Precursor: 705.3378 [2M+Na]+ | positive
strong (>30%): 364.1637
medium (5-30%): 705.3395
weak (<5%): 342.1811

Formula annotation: C19H23N3O3. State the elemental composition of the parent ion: C38H46N6NaO6+. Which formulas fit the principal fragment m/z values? 364.1637 C19H23N3NaO3+. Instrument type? Bruker timsTOF Pro 2. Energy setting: 20 eV. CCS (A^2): 270.2.
